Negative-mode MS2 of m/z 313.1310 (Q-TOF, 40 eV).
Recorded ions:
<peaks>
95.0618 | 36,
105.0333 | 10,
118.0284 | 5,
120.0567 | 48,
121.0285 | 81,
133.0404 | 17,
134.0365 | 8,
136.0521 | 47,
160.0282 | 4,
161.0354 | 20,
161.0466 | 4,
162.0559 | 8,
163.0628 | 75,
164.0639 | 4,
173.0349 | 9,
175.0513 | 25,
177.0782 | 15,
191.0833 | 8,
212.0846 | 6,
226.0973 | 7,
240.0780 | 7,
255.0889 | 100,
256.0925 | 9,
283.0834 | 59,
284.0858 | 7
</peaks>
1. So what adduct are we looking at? [M-H]-
2. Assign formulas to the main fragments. 283.0834 C14H11N4O3-, 255.0889 C13H11N4O2-, 177.0782 C8H9N4O-, 175.0513 C9H7N2O2-, 163.0628 C7H7N4O-, 121.0285 C7H5O2-, 105.0333 C7H5O-, 95.0618 C5H7N2-
3. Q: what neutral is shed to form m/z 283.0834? C2H6
4. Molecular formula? C16H18N4O3
5. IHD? 10
6. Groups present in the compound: methoxy; benzene ring; pyrazole
7. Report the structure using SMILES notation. CCc1cc(-c2nc(Cc3ccc(OC)c(OC)c3)no2)n[nH]1
